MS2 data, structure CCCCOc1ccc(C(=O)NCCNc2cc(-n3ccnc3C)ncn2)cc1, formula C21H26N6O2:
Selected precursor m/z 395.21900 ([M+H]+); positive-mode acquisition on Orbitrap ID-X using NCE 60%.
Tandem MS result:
MZ | 83.06010 | 105.06959 | 121.02815 | 164.07041 | 176.09301 | 177.09089 | 220.13338
Int. | 7 | 10 | 100 | 10 | 14 | 7 | 3
ann | C4H7N2+ | C8H9+ | C7H5O2+ | C9H10NO2+ | C8H10N5+ | C11H13O2+ | C13H18NO2+
